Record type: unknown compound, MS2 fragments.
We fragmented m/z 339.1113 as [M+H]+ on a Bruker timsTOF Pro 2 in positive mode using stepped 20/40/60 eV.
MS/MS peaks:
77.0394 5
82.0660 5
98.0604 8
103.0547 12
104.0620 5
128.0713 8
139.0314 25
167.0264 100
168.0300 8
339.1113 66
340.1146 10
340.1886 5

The [M+H]+ assignment implies a neutral mass of 339.1113 - 1.0073 = 338.1040 Da.
Elemental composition C16H19ClN2O4 (+2.0 ppm, RDBE 8), picked from 83 formulas within 10 ppm.
What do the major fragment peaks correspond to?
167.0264 C9H8ClO+, loss of C7H12N2O3
139.0314 C8H8Cl+, loss of C8H12N2O4
128.0713 C6H10NO2+, loss of C10H10ClNO2
104.0620 C8H8+, loss of C8H12ClN2O4
103.0547 C8H7+, loss of C8H13ClN2O4
98.0604 C5H8NO+, loss of C11H12ClNO3
77.0394 C6H5+, loss of C10H15ClN2O4; phenyl
Portions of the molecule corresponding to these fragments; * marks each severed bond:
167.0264 *Cc1cc(Cl)cc2c1OCC2
128.0713 *C1CCC(C(=O)O)NC1
Result: 5-{[(5-chloro-2,3-dihydro-1-benzofuran-7-yl)methyl]carbamoyl}piperidine-2-carboxylic acid | C16H19ClN2O4 | OC(=O)C1CCC(C(=O)NCc2cc(Cl)cc3c2OCC3)CN1
